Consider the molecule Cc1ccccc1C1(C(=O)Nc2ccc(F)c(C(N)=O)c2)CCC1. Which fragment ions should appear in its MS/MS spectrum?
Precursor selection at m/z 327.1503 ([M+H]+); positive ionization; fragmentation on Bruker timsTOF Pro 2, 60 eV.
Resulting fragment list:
[91.055,72%]
[105.071,21%]
[110.041,10%] <C6H5FN+>
[115.055,100%]
[117.071,78%]
[128.063,12%]
[129.071,20%]
[130.078,13%]
[131.086,20%]
[222.072,28%] <C15H9FN+>
[235.080,13%] <C16H10FN+>
[236.088,20%] <C16H11FN+>
